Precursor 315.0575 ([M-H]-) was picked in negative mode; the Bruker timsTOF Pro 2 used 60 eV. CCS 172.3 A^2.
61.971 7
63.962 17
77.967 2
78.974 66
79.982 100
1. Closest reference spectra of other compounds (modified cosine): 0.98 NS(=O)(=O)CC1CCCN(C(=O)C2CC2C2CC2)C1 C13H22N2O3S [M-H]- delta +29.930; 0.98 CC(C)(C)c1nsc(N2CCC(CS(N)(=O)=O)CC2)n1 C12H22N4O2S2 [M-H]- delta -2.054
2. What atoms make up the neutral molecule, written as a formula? C13H17ClN2O3S
3. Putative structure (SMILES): Cc1ccc(C(=O)N2CCCC(S(N)(=O)=O)C2)c(Cl)c1
